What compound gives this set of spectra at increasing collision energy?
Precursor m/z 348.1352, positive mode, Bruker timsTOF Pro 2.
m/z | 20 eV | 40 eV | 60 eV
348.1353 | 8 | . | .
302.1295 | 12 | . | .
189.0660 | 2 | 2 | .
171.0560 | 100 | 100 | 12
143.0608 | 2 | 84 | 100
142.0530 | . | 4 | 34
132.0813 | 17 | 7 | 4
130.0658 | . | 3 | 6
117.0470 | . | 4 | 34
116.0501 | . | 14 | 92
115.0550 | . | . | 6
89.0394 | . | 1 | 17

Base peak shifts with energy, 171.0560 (C10H7N2O+) first, then 143.0608 (C9H7N2+) at the top of the ramp.
1. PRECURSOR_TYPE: [M+H]+
2. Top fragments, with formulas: 302.1295 C19H16N3O+, 171.0560 C10H7N2O+, 143.0608 C9H7N2+, 142.0530 C9H6N2+, 132.0813 C9H10N+, 116.0501 C8H6N+, 89.0394 C7H5+
3. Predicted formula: C20H17N3O3
4. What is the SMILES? O=C(O)C1Cc2ccccc2CN1C(=O)c1cccc(-n2cccn2)c1
